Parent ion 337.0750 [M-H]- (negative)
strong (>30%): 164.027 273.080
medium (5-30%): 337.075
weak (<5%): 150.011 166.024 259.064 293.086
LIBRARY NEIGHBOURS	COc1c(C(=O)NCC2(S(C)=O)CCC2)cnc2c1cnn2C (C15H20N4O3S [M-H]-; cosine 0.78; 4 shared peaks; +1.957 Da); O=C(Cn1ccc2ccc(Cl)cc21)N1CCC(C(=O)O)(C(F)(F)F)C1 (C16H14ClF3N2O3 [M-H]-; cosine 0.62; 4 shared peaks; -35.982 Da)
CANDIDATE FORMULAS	C16H16ClFN2O3 (-3.2 ppm), C11H12FN8O2P (+5.3 ppm), C13H23Cl2F3S (-7.9 ppm), C15H21Cl2FO3 (-8.6 ppm); 101 CHNOPSFCl formulas within 10 ppm
FORMULA	C16H16ClFN2O3
FRAGMENTS	273.080 C15H14ClN2O-, 164.027 C9H7ClN-, 150.011 C8H5ClN-
SMILES	Cn1c(C(=O)N2CCC(CF)(C(=O)O)C2)c(Cl)c2ccccc21
INSTRUMENT	Bruker timsTOF Pro 2
COLLISION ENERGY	stepped 20/40/60 eV
CCS	175.9
